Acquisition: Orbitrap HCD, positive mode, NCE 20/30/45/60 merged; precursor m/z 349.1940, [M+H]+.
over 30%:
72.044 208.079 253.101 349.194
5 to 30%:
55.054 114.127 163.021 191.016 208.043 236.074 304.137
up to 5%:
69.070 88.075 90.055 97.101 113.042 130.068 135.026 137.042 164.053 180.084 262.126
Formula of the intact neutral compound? C19H28N2O2S. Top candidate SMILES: CN(C)C(=O)c1cc2c(s1)CCC(C(=O)NC1CCCCCC1)C2. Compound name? N5-CYCLOHEPTYL-N2,N2-DIMETHYL-4,5,6,7-TETRAHYDRO-1-BENZOTHIOPHENE-2,5-DICARBOXAMIDE.
